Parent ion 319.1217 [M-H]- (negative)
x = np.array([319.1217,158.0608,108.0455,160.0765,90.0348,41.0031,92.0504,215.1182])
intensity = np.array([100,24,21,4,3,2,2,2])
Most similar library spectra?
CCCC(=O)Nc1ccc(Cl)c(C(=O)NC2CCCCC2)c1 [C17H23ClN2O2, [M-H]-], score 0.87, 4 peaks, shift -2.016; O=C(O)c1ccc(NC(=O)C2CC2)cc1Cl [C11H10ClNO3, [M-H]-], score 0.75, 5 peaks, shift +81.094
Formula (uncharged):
C17H21ClN2O2
What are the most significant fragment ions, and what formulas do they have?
160.0765 C10H10NO-; 158.0608 C10H8NO-
Equivalents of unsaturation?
8
Key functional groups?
amide; benzene ring; aryl chloride
Report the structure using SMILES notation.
O=C(NC1CCCCC1)c1cc(NC(=O)C2CC2)ccc1Cl
Which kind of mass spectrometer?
Orbitrap ID-X, MSn scans merged into one pseudo-MS2
Energy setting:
stepped or merged NCE 20/40/60
